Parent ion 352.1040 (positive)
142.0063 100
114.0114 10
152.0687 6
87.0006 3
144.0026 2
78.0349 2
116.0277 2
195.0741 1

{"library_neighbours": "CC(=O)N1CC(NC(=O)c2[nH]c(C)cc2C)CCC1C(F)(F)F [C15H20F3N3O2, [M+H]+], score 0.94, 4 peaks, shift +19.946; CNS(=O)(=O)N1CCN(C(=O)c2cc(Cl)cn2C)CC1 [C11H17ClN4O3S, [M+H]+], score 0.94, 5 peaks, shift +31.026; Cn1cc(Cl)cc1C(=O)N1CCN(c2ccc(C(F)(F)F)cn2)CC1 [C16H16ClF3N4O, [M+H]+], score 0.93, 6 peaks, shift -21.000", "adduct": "[M+H]+", "candidate_formulas": "C17H19ClFN3S (-1.4 ppm), C9H23ClN3O7P (+1.5 ppm), C14H17ClF3N3O2 (+1.7 ppm), C17H18FNO4S (+7.6 ppm); 92 CHNOPSFCl formulas within 10 ppm", "formula": "C14H17ClF3N3O2", "precursor_ion": "C14H18ClF3N3O2+", "fragments": "152.0687 C6H9F3N+", "rdbe": "6", "smiles": "CC(=O)N1CC(NC(=O)c2cc(Cl)cn2C)CCC1C(F)(F)F", "instrument": "Bruker timsTOF Pro 2", "collision_energy": "40 eV", "ccs": "175.6"}
